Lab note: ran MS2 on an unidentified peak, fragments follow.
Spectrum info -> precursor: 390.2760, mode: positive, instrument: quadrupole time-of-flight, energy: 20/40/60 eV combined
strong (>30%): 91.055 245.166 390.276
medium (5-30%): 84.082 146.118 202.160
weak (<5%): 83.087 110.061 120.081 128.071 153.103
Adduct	[M+H]+
Neutral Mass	389.2678
Precursor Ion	C22H36N3O3+
Fragments	245.166 C15H21N2O+; 202.160 C14H20N+; 91.055 C7H7+
Diagnostic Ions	91.055 = benzyl/tropylium; 84.082 = tetrahydropyridinium (piperidine type)
Formula	C22H35N3O3
Rdbe	7
Groups	alcohol; tertiary amine; urea; benzene ring; piperidine
Smiles	CC1CN(Cc2ccccc2)CC(C)C1NC(=O)N1CCC(OCCO)CC1
